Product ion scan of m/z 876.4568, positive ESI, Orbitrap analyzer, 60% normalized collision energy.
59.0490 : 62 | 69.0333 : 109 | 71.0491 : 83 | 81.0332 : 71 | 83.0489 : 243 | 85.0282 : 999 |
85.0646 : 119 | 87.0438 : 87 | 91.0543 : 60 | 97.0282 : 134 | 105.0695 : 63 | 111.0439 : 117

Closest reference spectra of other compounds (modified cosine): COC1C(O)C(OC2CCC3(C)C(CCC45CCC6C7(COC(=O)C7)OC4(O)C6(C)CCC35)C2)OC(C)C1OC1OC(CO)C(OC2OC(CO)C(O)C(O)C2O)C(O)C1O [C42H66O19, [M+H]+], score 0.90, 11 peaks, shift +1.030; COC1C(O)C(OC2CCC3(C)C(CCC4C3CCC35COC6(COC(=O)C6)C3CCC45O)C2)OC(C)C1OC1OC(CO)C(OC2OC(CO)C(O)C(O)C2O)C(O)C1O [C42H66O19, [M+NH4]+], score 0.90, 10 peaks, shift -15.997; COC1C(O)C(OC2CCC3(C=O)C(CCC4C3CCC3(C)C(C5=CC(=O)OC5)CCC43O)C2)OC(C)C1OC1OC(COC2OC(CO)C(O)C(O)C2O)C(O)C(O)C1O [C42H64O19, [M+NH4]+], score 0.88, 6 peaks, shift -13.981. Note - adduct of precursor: [M+NH4]+. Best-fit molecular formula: C42H66O18. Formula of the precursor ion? C42H70NO18+. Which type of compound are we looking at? Steroid lactones. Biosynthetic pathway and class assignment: Terpenoids / Steroids / Cardenolides. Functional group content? lactone, alcohol, methoxy, glycoside, steroid-type tetracycle. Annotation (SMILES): COC1C(O)C(OC2CCC3(C)C(CCC4C3CCC3(C)C(C5=CC(=O)OC5)CCC43O)C2)OC(C)C1OC1OC(COC2OC(CO)C(O)C(O)C2O)C(O)C(O)C1O. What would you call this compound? Thevetin B.
